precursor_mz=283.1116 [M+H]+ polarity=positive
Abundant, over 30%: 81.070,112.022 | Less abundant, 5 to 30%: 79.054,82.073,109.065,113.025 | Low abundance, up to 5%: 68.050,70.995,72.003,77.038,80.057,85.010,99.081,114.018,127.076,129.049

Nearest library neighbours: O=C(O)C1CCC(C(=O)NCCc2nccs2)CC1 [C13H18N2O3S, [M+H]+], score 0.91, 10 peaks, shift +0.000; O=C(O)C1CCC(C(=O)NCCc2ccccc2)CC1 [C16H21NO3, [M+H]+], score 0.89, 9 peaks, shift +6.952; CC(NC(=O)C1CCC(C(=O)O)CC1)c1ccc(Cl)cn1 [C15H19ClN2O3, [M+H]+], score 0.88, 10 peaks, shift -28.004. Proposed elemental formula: C13H18N2O3S. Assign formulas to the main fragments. 112.022 C5H6NS+, 81.070 C6H9+, 79.054 C6H7+. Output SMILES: Cc1csc(CNC(=O)C2CCCC(C(=O)O)C2)n1. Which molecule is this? 3-{[(4-methyl-1,3-thiazol-2-yl)methyl]carbamoyl}cyclohexane-1-carboxylic acid. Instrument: Bruker timsTOF Pro 2. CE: 40 eV. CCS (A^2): 160.0.
